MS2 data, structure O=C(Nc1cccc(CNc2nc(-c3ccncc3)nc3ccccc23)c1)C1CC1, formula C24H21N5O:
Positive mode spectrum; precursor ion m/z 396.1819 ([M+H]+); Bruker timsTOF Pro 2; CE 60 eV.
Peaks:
**tall [> 30 %]** 91.055 [C7H7+],106.066 [C7H8N+],117.058 [C8H7N+],130.066 [C9H8N+],131.073 [C9H9N+],132.045 [C8H6NO+],146.061 [C9H8NO+],221.083 [C13H9N4+]
**medium [5–30 %]** 132.081 [C9H10N+],195.080,206.072 [C13H8N3+],223.098 [C13H11N4+]
